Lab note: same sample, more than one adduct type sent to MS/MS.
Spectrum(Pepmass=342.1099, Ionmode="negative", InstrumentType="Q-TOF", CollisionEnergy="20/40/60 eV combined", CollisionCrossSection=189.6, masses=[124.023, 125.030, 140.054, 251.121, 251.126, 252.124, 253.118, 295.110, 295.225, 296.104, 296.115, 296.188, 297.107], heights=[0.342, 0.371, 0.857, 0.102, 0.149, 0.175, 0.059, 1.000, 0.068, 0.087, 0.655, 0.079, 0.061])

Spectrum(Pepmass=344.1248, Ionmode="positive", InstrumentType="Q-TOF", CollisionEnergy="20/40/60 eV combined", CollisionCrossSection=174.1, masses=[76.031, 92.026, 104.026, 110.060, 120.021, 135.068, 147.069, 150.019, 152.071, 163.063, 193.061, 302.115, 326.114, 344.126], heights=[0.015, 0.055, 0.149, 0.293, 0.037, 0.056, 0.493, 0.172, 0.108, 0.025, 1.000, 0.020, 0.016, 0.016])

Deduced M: 343.1172 from 342.1099 as [M-H]-, 343.1175 from 344.1248 as [M+H]+.
{"formula": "C17H17N3O5", "fragments": "from the [M-H]- precursor, 297.107 C16H15N3O3-; 296.115 C17H16N2O3-; 252.124 C16H16N2O-", "smiles": "c1ccc(NC(C)=O)cc1OCCNC(=O)c1ccc([N+](=O)[O-])cc1", "name": "N-[2-(3-acetamidophenoxy)ethyl]-4-nitrobenzamide"}
